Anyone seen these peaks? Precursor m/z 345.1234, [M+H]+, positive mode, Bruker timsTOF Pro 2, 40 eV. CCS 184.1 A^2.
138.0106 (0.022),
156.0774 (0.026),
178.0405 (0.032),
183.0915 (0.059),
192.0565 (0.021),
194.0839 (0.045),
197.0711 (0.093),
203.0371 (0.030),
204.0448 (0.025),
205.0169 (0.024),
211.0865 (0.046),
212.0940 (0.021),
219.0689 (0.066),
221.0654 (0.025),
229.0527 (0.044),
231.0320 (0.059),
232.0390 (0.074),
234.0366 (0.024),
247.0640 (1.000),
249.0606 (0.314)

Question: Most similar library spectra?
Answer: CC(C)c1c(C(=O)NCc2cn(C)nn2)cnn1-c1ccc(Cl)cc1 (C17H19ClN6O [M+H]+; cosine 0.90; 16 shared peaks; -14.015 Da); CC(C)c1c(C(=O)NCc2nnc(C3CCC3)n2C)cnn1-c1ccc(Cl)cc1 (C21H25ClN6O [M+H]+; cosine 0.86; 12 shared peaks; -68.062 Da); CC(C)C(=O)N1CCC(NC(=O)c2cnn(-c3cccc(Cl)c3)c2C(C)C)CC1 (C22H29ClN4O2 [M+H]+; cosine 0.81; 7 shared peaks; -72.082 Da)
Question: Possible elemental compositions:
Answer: C12H26FN2O2PS2 (+1.1 ppm), C16H17ClN6O (+2.6 ppm), C13H20F4N2O2S (-5.9 ppm); 82 CHNOPSFCl formulas within 10 ppm
Question: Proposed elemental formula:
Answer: C16H17ClN6O
Question: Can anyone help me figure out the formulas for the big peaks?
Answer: 247.0640 C13H12ClN2O+, 219.0689 C12H12ClN2+, 197.0711 C12H9N2O+
Question: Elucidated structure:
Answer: CC(C)c1c(C(=O)NCc2nnc[nH]2)cnn1-c1ccccc1Cl
